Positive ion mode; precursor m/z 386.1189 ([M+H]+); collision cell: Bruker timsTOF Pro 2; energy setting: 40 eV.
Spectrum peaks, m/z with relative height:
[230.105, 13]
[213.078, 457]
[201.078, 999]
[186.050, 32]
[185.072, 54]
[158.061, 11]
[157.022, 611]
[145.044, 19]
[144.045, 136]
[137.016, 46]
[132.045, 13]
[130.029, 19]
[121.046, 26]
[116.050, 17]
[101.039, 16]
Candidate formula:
C19H17ClFN5O
Tentative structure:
CC(NCc1nnc2n(C)c(=O)c3ccccc3n12)c1c(F)cccc1Cl
